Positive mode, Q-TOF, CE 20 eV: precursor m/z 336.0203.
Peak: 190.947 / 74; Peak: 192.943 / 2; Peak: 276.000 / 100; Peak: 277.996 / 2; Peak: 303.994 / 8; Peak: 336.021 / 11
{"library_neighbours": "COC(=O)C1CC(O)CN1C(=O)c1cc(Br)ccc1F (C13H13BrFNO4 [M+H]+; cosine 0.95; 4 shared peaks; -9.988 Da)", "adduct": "[M+H]+", "candidate_formulas": "C13H12Cl2FNO4 (+0.8 ppm), C7H16Cl2N5O2PS (-2.7 ppm), C10H8F6NO3P (-4.7 ppm), C7H6F5N5O3S (+5.6 ppm); 97 CHNOPSFCl formulas within 10 ppm", "formula": "C13H12Cl2FNO4", "fragments": "303.994 C12H9Cl2FNO3+; 276.000 C11H9Cl2FNO2+; 190.947 C7H2Cl2FO+", "groups": "ester; amide; alcohol; methoxy; benzene ring; pyrrolidine; aryl fluoride", "smiles": "COC(=O)C1CC(O)CN1C(=O)c1cc(F)c(Cl)cc1Cl"}
